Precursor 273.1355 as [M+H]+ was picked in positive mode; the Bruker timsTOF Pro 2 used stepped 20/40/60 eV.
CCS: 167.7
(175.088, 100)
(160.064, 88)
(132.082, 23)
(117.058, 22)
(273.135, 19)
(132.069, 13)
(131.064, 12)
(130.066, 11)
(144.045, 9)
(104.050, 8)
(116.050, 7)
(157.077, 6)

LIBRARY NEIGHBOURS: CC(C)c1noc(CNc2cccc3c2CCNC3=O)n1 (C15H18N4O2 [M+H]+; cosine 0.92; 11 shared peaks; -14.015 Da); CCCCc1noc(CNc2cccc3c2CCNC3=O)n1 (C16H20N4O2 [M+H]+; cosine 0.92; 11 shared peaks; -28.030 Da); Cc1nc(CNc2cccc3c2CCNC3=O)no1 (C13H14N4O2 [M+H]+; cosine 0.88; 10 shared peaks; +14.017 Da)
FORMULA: C14H16N4O2
FRAGMENTS: 175.088 C10H11N2O+, 160.064 C9H8N2O+, 132.082 C9H10N+, 132.069 C8H8N2+, 117.058 C8H7N+
RDBE: 9
NAME: 5-{[(3-ethyl-1,2,4-oxadiazol-5-yl)methyl]amino}-1,2,3,4-tetrahydroisoquinolin-1-one
SMILES: c1(CC)noc(CNc2cccc3c2CCNC3=O)n1
